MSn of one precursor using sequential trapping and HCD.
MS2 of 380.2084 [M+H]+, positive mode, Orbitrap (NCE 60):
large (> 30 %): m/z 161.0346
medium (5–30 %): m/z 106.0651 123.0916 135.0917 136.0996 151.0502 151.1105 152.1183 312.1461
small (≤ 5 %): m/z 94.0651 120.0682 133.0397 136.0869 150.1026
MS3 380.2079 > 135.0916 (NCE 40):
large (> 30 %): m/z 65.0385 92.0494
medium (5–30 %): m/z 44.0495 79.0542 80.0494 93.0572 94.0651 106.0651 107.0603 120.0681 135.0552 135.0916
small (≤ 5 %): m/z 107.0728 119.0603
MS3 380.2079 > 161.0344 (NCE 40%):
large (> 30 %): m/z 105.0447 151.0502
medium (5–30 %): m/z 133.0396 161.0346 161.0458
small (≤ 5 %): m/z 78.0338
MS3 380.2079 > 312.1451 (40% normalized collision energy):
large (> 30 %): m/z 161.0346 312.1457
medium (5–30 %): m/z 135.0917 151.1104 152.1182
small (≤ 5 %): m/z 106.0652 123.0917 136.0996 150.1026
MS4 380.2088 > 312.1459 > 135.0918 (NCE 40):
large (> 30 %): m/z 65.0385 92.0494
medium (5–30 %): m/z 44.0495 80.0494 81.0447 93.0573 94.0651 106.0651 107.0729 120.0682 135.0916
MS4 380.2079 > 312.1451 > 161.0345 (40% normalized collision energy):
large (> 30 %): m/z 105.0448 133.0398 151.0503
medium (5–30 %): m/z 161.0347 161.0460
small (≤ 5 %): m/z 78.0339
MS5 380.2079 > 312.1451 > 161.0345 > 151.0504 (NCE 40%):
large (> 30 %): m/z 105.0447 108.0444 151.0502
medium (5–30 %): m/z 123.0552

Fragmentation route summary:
C21H26N5O2+ -(C13H15N3O2)-> C8H11N2+
C21H26N5O2+ -(C13H21N3)-> C8H5N2O2+
C21H26N5O2+ -(C5H8)-> C16H18N5O2+ -(C8H7N3O2)-> C8H11N2+
C21H26N5O2+ -(C5H8)-> C16H18N5O2+ -(C8H13N3)-> C8H5N2O2+
Formula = C21H25N5O2
Smiles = CN(C)c1cc(CNC(=O)c2ccc3c(c2)[nH]c(=O)n3C2CCCC2)ccn1
